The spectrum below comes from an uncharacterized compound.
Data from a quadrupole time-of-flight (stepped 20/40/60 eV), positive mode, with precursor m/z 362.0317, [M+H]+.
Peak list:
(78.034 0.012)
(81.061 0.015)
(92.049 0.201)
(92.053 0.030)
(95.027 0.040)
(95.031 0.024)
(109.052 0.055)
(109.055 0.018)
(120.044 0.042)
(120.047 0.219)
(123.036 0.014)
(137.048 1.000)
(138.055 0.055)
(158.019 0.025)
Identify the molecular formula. C14H10F3NO5S
Identify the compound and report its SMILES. O=C(O)c1cccc(NS(=O)(=O)c2ccccc2OC(F)(F)F)c1
What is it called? 3-[2-(trifluoromethoxy)benzenesulfonamido]benzoic acid
